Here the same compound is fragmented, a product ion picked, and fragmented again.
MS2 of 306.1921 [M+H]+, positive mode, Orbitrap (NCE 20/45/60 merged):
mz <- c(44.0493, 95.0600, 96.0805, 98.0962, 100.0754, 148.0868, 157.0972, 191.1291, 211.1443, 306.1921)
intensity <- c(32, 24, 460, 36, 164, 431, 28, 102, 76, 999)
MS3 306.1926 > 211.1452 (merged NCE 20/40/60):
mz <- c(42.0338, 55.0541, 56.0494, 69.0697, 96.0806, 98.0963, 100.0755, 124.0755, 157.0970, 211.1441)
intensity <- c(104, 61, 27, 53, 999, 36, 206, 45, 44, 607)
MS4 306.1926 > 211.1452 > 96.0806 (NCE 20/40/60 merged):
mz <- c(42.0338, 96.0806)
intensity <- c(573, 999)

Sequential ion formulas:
C15H24N5O2+ -(C4H5N3)-> C11H19N2O2+ -(C5H9NO2)-> C6H10N+
formula: C15H23N5O2
smiles: O=C(CN1CCC(Nc2ccncn2)CC1)N1CCOCC1
